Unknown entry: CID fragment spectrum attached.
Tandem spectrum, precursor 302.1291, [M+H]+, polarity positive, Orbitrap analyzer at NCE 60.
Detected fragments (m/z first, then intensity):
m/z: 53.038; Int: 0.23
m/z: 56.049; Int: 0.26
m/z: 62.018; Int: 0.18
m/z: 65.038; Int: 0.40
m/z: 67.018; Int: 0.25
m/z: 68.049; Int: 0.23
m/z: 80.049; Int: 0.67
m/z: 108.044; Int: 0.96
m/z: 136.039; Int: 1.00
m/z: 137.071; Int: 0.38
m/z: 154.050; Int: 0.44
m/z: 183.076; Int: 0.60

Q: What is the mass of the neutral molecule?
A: 301.1227
Q: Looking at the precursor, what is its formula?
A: C16H17FN3O2+
Q: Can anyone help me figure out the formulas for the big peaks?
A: 137.071 C7H9N2O+, 136.039 C7H6NO2+, 108.044 C6H6NO+
Q: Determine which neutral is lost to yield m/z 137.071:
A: C9H8FNO
Q: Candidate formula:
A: C16H16FN3O2
Q: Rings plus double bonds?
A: 10
Q: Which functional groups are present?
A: amide; benzene ring; aryl fluoride
Q: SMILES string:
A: Cc1nn(C)c(=O)c(C(=O)N2CCc3cccc(F)c32)c1C
